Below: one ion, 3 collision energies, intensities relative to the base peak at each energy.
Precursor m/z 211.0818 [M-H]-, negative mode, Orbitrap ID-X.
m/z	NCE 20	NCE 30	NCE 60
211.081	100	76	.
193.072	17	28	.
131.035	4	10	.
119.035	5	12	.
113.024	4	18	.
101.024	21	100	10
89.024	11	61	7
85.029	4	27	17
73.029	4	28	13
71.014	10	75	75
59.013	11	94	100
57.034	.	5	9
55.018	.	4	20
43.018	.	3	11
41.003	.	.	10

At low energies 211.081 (C7H15O7-) dominates the spectrum; 59.013 (C2H3O2-) does so at high energies.
Q: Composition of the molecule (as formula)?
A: C7H16O7
Q: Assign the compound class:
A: Organooxygen compounds
Q: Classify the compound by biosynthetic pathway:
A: Carbohydrates > Saccharides > Monosaccharides
Q: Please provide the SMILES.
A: OCC(O)C(O)C(O)C(O)C(O)CO
Q: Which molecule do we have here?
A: Perseitol
Q: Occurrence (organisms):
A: Scurrula fusca
